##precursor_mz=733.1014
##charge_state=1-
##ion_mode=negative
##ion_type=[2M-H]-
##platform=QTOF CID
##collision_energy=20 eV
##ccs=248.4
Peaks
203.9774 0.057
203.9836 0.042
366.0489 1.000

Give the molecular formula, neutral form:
C16H17NO5S2
Write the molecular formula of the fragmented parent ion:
C32H33N2O10S4-
